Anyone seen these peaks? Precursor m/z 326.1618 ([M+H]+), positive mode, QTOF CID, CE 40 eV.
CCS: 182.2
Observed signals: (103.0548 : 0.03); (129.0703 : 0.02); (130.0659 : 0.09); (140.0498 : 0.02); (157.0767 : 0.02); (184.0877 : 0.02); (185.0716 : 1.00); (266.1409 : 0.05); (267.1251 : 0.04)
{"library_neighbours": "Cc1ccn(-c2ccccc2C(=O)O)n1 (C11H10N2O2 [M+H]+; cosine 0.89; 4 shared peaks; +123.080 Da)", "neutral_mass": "325.1539", "candidate_formulas": "C17H19N5O2 (+2.0 ppm), C16H23NO6 (+6.1 ppm), C12H25FN3O4P (-6.6 ppm); 31 CHNOPSFCl formulas within 10 ppm", "formula": "C17H19N5O2", "fragments": "267.1251 C15H15N4O+, 266.1409 C15H16N5+", "name": "N-{2-[5-(4-methyl-3-phenyl-1H-pyrazol-5-yl)-1,2,4-oxadiazol-3-yl]propan-2-yl}acetamide", "smiles": "c1(-c2[nH]nc(-c3ccccc3)c2C)nc(C(C)(C)NC(C)=O)no1"}
